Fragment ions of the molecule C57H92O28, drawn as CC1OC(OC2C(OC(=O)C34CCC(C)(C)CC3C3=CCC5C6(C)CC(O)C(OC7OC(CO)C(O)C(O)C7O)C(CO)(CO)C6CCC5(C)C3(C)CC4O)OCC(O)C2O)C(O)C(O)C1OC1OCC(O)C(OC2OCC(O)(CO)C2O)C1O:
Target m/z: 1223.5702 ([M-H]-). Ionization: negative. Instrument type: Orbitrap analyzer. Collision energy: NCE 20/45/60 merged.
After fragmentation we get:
+++ (over 30%): 113.024 131.035 85.029 71.013 101.024 89.024 143.035 337.115 | ++ (5 to 30%): 263.078 469.158 205.073 73.029
